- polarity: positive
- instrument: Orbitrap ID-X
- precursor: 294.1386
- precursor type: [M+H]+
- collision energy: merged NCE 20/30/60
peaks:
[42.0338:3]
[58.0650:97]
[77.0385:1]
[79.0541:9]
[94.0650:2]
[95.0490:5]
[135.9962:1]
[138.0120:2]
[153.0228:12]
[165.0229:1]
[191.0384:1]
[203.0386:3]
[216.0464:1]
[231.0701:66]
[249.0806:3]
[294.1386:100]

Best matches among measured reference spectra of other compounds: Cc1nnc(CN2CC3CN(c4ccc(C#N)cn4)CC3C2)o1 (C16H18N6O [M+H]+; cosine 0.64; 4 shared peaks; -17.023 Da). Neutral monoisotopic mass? 293.1310. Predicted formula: C13H19N5OS. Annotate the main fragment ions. 231.0701 C11H11N4S+; 153.0228 C5H5N4S+; 58.0650 C3H8N+. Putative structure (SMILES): CN(C)CC1(O)CCCN(c2ncnc3scnc23)C1.
